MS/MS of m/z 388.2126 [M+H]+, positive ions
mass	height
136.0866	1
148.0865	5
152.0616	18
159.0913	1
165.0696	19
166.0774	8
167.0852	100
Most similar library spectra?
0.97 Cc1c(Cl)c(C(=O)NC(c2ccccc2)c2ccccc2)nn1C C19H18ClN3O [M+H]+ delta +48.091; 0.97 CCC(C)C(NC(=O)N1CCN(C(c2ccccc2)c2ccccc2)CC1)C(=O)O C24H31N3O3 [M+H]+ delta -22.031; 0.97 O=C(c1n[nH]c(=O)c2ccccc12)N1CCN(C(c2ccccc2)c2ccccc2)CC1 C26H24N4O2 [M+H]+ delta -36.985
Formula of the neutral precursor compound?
C23H25N5O
Write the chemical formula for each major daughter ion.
167.0852 C13H11+; 166.0774 C13H10+; 165.0696 C13H9+; 148.0865 C8H10N3+
Resolved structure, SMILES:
Cc1ccc(N2CC(N(C)C(=O)NC(c3ccccc3)c3ccccc3)C2)nn1
Which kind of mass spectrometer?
Orbitrap ID-X
CE:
NCE 60%
